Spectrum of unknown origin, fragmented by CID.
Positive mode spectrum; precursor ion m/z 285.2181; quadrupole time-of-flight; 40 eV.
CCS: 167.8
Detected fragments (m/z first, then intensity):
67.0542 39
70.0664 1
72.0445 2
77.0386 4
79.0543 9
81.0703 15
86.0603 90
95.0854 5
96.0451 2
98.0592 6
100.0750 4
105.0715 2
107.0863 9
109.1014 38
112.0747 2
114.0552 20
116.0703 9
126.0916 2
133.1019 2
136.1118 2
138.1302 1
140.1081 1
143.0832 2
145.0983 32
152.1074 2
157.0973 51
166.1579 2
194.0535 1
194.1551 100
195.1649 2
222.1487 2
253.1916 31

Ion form [M+H]+; neutral M computed as 285.2181 - 1.0073 = 284.2108.
Exam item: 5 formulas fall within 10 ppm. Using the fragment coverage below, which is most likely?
C15H28N2O3 +2.9 ppm, 97%
C13H25FN6 -5.8 ppm, 50%
C8H25FN8O2 +8.4 ppm, 30%
C10H26F2N6O -9.8 ppm, 23%
In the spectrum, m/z 157.0973 is attributed to C7H13N2O2+ from C15H28N2O3, which C13H25FN6 cannot reproduce.
Fragment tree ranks C15H28N2O3 first (+2.9 ppm, RDBE 3).
Annotated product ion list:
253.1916 C14H25N2O2+, loss of methanol (CH4O)
194.1551 C12H20NO+, loss of C3H9NO2
157.0973 C7H13N2O2+, loss of C8H16O
145.0983 C6H13N2O2+, loss of C9H16O
109.1014 C8H13+, loss of C7H16N2O3
86.0603 C4H8NO+, loss of C11H21NO2
67.0542 C5H7+, loss of C10H22N2O3
The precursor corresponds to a C15H28N2O3 species with structure CNC(=O)C1CN(CC2(OC)CCCCCC2)CCO1.
